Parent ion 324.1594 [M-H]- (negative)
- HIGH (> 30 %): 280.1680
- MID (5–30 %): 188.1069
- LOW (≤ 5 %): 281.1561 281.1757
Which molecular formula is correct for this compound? C20H23NO3. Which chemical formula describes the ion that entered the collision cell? C20H22NO3-. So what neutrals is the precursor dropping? CO2 (carbon dioxide) to 280.1680. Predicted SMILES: CC(C)C(c1ccccc1)N(C)C(=O)c1cccc(CC(=O)O)c1. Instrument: Bruker timsTOF Pro 2. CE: 20 eV. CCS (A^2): 179.2.
